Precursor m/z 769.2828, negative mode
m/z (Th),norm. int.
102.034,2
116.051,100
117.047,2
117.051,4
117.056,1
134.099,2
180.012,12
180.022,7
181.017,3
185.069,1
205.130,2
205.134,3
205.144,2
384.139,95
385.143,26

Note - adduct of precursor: [2M-H]-. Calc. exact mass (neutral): 385.1460. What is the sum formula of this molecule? C20H23N3O3S. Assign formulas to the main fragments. 205.134 C12H17N2O-, 180.012 C8H6NO2S-, 116.051 C8H6N-. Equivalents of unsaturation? 11. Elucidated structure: Cc1cc(C)c(NC(=O)CN(C)S(=O)(=O)Cc2ccc(C#N)cc2)c(C)c1. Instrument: Bruker timsTOF Pro 2. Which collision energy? stepped 20/40/60 eV. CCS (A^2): 277.1.
